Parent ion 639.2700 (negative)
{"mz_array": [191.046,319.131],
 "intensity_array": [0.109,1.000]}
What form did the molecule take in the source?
[2M-H]-
Based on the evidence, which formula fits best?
C16H20N2O5
Q: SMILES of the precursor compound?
CCC(CC)(CNC(=O)c1ccc2c(c1)OCC(=O)N2)C(=O)O
Instrument:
Bruker timsTOF Pro 2
Which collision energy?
40 eV
Collision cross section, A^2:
235.3
